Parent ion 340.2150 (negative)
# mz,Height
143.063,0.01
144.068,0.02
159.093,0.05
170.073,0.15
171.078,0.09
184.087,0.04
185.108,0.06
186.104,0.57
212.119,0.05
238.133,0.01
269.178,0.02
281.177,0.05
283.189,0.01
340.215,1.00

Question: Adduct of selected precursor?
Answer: [M-H]-
Question: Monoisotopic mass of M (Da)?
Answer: 341.2216
Question: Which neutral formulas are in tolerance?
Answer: C19H27N5O (+2.1 ppm), C15H32FNO6 (+2.7 ppm), C17H32N3O2P (-2.7 ppm); 17 CHNOPSFCl formulas within 10 ppm
Question: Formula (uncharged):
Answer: C19H27N5O
Question: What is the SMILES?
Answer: CNC(=O)CN1CCC(Nc2ncnc3ccc(C(C)C)cc23)CC1
Question: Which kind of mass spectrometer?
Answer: Bruker timsTOF Pro 2
Question: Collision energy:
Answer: stepped 20/40/60 eV
Question: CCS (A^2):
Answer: 196.6
